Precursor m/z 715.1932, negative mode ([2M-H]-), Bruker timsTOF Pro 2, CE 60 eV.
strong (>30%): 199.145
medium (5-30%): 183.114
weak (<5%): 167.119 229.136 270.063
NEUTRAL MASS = 358.1010
PRECURSOR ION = C24H39F4N4O12S2-
FRAGMENTS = 199.145 C10H19N2O2-; 183.114 C9H15N2O2-; 167.119 C9H15N2O-
FORMULA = C12H20F2N2O6S
RDBE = 3
GROUPS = carboxylic acid, amide, methoxy, sulfonamide, piperidine
SMILES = COC(C)(C(=O)O)C(=O)NCC1CCN(S(=O)(=O)C(F)F)CC1
